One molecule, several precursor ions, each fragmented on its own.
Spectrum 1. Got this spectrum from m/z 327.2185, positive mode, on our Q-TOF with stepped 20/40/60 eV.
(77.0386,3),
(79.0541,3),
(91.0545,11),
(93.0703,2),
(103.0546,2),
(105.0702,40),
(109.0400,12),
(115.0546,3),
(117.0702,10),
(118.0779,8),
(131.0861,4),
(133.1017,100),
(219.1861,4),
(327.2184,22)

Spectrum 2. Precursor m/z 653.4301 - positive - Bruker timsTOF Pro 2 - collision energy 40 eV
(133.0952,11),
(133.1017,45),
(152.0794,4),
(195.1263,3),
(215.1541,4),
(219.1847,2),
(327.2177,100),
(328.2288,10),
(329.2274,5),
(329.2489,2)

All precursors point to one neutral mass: 326.2112 from 327.2185 as [M+H]+, 326.2114 from 653.4301 as [2M+H]+.
{"formula": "C19H26N4O", "fragments": "from the [M+H]+ precursor, 133.1017 C10H13+, 117.0702 C9H9+, 109.0400 C5H5N2O+, 105.0702 C8H9+, 91.0545 C7H7+", "smiles": "Cc1[nH]ncc1C(=O)N1CCN(Cc2ccc(C(C)C)cc2)CC1", "name": "1-(5-methyl-1H-pyrazole-4-carbonyl)-4-{[4-(propan-2-yl)phenyl]methyl}piperazine"}
